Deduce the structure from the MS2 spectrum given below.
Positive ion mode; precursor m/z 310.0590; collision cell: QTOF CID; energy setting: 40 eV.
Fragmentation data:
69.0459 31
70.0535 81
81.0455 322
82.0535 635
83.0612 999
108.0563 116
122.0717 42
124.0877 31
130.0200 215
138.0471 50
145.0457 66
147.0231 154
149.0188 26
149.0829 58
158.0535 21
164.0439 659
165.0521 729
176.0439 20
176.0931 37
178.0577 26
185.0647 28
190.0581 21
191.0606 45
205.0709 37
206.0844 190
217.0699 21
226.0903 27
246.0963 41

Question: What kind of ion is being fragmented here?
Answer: [M+H]+
Question: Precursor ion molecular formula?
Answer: C9H11F3N5O2S+
Question: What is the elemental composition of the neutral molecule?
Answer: C9H10F3N5O2S
Question: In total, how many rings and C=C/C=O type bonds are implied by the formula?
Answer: 6
Question: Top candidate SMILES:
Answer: Cn1cnc(S(=O)(=O)Nc2cn(C)nc2C(F)(F)F)c1
